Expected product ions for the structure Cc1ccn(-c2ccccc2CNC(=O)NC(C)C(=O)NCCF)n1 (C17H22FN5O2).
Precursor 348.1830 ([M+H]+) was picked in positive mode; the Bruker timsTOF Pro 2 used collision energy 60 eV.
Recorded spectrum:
mass/charge | Rel. Int.
--- | ---
144.082 | 999
171.092 | 857
130.066 | 767
156.069 | 704
154.066 | 508
127.055 | 272
103.055 | 260
117.064 | 216
143.074 | 187
118.066 | 180
129.059 | 165
170.085 | 137
128.050 | 122
77.039 | 86
169.077 | 82
115.055 | 61
132.069 | 47
91.055 | 34
116.056 | 32
102.047 | 26
